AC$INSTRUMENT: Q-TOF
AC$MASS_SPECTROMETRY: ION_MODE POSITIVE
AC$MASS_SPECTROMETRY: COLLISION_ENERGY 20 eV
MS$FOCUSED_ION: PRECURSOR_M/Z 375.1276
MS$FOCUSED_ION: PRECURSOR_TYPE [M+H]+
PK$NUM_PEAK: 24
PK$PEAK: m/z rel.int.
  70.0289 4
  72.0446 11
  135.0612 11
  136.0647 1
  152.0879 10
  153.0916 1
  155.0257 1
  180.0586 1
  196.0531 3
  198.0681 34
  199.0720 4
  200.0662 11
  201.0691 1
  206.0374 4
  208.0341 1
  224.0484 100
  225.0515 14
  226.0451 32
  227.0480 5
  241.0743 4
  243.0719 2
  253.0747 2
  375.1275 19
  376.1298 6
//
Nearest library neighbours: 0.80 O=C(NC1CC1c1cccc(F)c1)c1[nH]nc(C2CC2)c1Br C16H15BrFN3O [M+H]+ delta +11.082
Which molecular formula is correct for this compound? C20H20ClFN2O2
Key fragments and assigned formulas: 224.0484 C11H11ClNO2+; 198.0681 C10H13ClNO+; 72.0446 C3H6NO+
Fragment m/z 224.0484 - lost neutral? C9H10FN
Q: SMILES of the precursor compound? O=C(NC1CC1c1cccc(F)c1)N1CCOC(c2ccc(Cl)cc2)C1
